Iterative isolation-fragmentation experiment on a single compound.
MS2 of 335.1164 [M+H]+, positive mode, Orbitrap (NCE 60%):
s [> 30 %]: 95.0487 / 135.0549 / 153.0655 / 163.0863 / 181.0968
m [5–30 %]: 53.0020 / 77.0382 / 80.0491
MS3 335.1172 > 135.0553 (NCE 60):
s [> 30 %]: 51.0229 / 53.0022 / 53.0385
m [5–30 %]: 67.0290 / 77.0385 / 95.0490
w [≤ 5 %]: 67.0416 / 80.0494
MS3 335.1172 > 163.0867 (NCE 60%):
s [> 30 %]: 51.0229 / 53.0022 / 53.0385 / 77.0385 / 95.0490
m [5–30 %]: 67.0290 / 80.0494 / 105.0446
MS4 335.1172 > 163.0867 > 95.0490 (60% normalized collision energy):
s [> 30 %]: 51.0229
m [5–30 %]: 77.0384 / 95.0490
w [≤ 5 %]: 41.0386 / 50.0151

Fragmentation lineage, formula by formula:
C15H19N4O3S+ -(C8H12N2O2S)-> C7H7N2O+
C15H19N4O3S+ -(C6H8N2O2S)-> C9H11N2O+
Which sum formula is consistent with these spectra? C15H18N4O3S. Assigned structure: CCn1nc(C(=O)Nc2ccnc(S(C)(=O)=O)c2)cc1C1CC1.
